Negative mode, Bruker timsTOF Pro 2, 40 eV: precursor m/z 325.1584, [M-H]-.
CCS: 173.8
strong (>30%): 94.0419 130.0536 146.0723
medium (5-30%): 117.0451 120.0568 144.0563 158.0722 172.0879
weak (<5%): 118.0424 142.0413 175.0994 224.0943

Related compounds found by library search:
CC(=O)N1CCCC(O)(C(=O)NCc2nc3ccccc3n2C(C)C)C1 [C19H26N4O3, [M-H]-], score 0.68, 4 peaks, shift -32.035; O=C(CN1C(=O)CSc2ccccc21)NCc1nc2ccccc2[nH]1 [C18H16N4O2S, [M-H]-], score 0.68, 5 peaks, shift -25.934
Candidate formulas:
C17H19FN6 (+0.5 ppm), C13H28Cl2N4O (+5.1 ppm), C15H31ClO3S (-7.9 ppm), C17H24F2N2S (+8.7 ppm), C12H26N2O8 (-9.9 ppm); 39 CHNOPSFCl formulas within 10 ppm
Assigned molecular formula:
C17H19FN6
Annotated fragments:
158.0722 C9H8N3-; 146.0723 C8H8N3-; 94.0419 C4H4N3-
Which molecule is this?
{[(2S,4S)-4-fluoro-1-(pyridazin-3-yl)pyrrolidin-2-yl]methyl}[(1H-indazol-7-yl)methyl]amine
Predicted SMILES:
FC1CC(CNCc2cccc3cn[nH]c23)N(c2cccnn2)C1
